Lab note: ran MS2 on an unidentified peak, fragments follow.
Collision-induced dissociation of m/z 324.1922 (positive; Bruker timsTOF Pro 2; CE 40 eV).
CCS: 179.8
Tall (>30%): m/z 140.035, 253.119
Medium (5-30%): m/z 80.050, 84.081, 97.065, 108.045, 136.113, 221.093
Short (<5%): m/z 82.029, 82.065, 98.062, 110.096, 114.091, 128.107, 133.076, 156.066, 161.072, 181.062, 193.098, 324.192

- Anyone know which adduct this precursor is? [M+H]+
- Identify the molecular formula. C16H25N3O4
- Compound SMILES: COCc1cc(C(=O)N2CC(OC)CC2CN2CCCC2)no1
